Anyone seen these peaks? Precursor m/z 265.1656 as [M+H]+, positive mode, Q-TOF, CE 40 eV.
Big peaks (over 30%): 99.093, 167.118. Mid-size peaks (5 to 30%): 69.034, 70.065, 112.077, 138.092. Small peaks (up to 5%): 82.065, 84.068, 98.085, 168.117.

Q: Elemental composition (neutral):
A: C13H20N4O2
Q: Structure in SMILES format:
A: CCc1nnc(CN2CCN(C(=O)C3CC3)CC2)o1
